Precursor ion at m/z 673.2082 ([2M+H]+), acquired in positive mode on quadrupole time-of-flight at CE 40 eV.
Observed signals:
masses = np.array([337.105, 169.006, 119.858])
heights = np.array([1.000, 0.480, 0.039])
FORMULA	C15H17ClN4O3
SMILES	COc1cccc(Cl)c1C(=O)N1CCC(n2cn[nH]c2=O)CC1
